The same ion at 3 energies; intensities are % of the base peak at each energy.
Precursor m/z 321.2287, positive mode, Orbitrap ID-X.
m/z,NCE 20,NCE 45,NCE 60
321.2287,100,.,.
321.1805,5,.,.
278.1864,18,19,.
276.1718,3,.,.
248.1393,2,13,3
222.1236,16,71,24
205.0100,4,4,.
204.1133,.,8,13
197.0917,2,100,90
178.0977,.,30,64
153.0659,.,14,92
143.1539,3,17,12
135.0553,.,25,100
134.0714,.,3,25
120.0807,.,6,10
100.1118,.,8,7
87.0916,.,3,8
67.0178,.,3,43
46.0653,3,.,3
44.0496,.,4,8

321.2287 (C17H29N4O2+) rules the low-energy spectrum, and 135.0553 (C7H7N2O+) rules the high-energy one.
adduct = [M+H]+
formula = C17H28N4O2
smiles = CC(C)CN1CCN(C(=O)c2n[nH]c3c2CC(C)OC3C)CC1
